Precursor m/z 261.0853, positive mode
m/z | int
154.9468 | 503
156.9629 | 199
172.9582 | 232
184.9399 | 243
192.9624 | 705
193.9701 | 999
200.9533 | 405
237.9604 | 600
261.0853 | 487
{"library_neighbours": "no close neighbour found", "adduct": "[M+Na]+", "neutral_mass": "238.0954", "candidate_formulas": "C11H14N2O4 (+3.0 ppm), C9H16F2N2OS (+3.9 ppm), C10H19ClO4 (-4.7 ppm); 8 CHNOPSFCl formulas within 5 ppm", "formula": "C11H14N2O4", "precursor_ion": "C11H14N2NaO4+", "instrument": "Orbitrap ID-X", "collision_energy": "20% (normalized)"}
